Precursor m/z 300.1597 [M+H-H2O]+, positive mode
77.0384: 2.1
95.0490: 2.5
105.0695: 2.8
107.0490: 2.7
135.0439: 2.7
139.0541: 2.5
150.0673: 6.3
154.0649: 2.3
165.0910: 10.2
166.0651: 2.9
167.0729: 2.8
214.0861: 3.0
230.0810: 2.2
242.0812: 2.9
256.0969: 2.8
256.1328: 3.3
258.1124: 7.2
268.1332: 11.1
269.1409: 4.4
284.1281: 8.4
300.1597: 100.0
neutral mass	317.1627
formula	C18H23NO4
precursor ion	C18H22NO3+
name	2-[2-(3,4-dimethoxyphenyl)ethyl]-3-hydroxy-2,3,4,5,6,7-hexahydro-1H-isoindol-1-one
smiles	OC1C2=C(CCCC2)C(=O)N1CCc1ccc(OC)c(OC)c1
instrument	Orbitrap ID-X, MSn scans merged into one pseudo-MS2
collision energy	NCE 20/40/60 merged
